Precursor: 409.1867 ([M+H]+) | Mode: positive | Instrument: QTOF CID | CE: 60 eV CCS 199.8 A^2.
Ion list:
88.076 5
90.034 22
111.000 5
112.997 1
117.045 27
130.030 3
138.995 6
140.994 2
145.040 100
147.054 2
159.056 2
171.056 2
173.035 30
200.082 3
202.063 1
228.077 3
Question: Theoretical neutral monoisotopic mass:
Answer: 408.1798
Question: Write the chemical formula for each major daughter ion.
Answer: 228.077 C12H10N3O2+, 200.082 C11H10N3O+, 173.035 C9H5N2O2+, 145.040 C8H5N2O+, 117.045 C7H5N2+, 88.076 C4H10NO+
Question: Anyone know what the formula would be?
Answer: C22H24N4O4
Question: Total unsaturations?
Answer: 13
Question: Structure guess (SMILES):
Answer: C(=O)(c1n[nH]c(=O)c2ccccc12)N(CCOC)CC(=O)Nc1cccc(C)c1C
